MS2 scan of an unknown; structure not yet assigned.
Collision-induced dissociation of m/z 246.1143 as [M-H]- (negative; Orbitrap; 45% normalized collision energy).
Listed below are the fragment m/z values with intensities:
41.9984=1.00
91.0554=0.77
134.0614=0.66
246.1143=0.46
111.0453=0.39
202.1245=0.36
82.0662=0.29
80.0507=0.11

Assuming [M-H]-, what neutral mass results? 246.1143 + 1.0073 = 247.1216 Da.
4 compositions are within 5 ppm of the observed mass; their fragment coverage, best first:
C14H17NO3 +3.0 ppm, 100%
C11H18FNO4 -1.7 ppm, 72%
C7H17N7OS +0.2 ppm, 61%
C12H19F2NS +3.8 ppm, 33%
Formula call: C14H17NO3 | +3.0 ppm | RDBE 7
Taking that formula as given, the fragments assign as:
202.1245 C13H16NO-, loss of carbon dioxide (CO2)
134.0614 C8H8NO-, loss of C6H8O2
111.0453 C6H7O2-, loss of C8H9NO
91.0554 C7H7-, loss of C7H9NO3
41.9984 CNO-, loss of C13H16O2; cyanate
Fragment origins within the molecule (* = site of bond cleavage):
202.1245 *C1CCC(NC(=O)c2cccc(C)c2)C1
134.0614 *NC(=O)c1cccc(C)c1
111.0453 *C1CCC(C(=O)O)C1
91.0554 *c1cccc(C)c1
Name: 3-(3-methylbenzamido)cyclopentane-1-carboxylic acid; Formula: C14H17NO3; SMILES: Cc1cccc(C(=O)NC2CCC(C(=O)O)C2)c1
Some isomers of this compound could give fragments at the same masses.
